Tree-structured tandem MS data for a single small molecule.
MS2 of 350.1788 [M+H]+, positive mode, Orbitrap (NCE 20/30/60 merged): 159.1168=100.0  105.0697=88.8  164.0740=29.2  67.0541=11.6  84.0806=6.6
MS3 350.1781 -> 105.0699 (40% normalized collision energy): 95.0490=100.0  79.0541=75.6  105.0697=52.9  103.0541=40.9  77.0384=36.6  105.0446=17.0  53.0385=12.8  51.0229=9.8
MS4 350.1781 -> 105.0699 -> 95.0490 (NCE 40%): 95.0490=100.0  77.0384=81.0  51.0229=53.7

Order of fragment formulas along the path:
C19H28NO3S+ -(C11H19NO3S)-> C8H9+
Formula: C19H27NO3S
Smiles: Cc1cccc(C2(C(=O)N3CCCC(S(C)(=O)=O)C3)CCCC2)c1
